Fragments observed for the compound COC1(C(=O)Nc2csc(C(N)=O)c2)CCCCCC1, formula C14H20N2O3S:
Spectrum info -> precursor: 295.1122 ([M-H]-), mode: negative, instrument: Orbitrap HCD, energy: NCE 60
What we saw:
Peak: 41.9980, Intensity: 100 CNO-; Peak: 56.9799, Intensity: 42; Peak: 70.9953, Intensity: 6; Peak: 80.9799, Intensity: 5 C4HS-; Peak: 96.9985, Intensity: 10 C4H3NS-; Peak: 98.0062, Intensity: 10 C4H4NS-; Peak: 141.0121, Intensity: 27 C5H5N2OS-; Peak: 162.0918, Intensity: 7; Peak: 186.0915, Intensity: 11; Peak: 192.0842, Intensity: 17 C11H14NS-; Peak: 206.0151, Intensity: 6 C9H6N2O2S-; Peak: 218.0634, Intensity: 6 C12H12NOS-; Peak: 220.0793, Intensity: 16 C12H14NOS-; Peak: 263.0859, Intensity: 5 C13H15N2O2S-
